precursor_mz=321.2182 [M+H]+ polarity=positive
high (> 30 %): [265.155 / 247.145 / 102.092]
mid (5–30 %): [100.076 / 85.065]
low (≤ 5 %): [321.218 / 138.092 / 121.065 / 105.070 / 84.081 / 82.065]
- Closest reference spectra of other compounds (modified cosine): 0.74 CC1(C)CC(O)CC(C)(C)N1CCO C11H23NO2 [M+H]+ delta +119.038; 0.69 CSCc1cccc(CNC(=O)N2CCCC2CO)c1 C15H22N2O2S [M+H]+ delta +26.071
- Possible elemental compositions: C17H33ClO3 (-2.8 ppm), C18H28N2O3 (+2.9 ppm), C12H29N6O2P (+6.1 ppm), C13H26F2N6O (-8.4 ppm); 15 CHNOPSFCl formulas within 10 ppm
- Molecular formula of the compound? C18H28N2O3
- Which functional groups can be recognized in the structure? urea, benzene ring
- Top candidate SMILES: CC(C)(C)OCc1cccc(CNC(=O)NCC2CCCO2)c1
- Instrument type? Bruker timsTOF Pro 2
- Energy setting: 20 eV
- Collision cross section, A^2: 179.2
